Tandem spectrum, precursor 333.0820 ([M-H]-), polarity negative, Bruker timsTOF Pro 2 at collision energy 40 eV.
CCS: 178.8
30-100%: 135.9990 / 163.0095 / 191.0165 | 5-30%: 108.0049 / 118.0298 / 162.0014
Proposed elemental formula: C18H14N4OS. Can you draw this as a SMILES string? Oc1ccccc1-c1nnc(SCc2ccc3ncccc3c2)[nH]1.
